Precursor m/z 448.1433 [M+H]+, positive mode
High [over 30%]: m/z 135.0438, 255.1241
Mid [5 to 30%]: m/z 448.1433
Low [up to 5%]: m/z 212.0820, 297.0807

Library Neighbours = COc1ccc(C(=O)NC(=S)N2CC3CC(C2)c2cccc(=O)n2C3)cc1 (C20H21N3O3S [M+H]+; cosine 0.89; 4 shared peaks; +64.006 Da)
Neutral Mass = 447.1365
Candidate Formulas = C23H21N5O3S (-1.1 ppm), C19H27Cl2F4NO2 (+1.2 ppm), C16H24ClFN7O3P (+2.1 ppm), C14H21N7O10 (+2.3 ppm), C23H24ClF2N3S (+2.8 ppm); 120 CHNOPSFCl formulas within 5 ppm
Formula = C23H21N5O3S
Fragments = 297.0807 C15H13N4OS+, 255.1241 C14H15N4O+, 135.0438 C8H7O2+
Class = Organoheterocyclic compounds > Diazinanes > Piperazines
Smiles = S=C(NCc1ccc2c(c1)OCO2)N1CCN(c2ncnc3c2oc2ccccc23)CC1
Name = Amuvatinib
Instrument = Orbitrap ID-X
Collision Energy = 20% (normalized)
